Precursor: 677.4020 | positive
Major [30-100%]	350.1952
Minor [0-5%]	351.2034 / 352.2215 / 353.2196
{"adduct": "[2M+Na]+", "neutral_mass": "327.2059", "formula": "C18H25N5O", "fragments": "350.1952 C18H25N5NaO+", "rdbe": "9", "instrument": "Bruker timsTOF Pro 2", "collision_energy": "40 eV", "ccs": "253.3"}
